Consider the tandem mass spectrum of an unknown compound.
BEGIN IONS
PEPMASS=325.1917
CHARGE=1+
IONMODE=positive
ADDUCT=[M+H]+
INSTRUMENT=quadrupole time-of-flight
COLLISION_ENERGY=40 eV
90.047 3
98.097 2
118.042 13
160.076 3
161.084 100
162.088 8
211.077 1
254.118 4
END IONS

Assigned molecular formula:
C20H24N2O2
Assigned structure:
C(CNC(=O)c1ccc(COc2ccccc2)cc1)N1CCCC1
Proper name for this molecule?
4-(phenoxymethyl)-N-[2-(pyrrolidin-1-yl)ethyl]benzamide
